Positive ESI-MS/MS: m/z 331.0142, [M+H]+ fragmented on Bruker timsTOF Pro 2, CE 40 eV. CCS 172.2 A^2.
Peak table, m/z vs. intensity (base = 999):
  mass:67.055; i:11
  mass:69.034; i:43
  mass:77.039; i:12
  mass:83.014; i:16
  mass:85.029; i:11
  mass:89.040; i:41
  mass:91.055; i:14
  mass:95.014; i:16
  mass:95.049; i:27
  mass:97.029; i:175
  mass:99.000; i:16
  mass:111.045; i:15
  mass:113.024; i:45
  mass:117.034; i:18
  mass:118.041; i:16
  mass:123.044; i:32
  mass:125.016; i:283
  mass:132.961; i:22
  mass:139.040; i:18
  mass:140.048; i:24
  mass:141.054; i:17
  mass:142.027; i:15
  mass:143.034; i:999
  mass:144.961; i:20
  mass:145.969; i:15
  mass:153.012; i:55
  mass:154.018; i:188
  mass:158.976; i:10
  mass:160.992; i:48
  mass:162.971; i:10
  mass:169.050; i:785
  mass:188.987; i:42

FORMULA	C14H12Cl2O5
SMILES	O=c1cc(CO)occ1OCCOc1cc(Cl)ccc1Cl
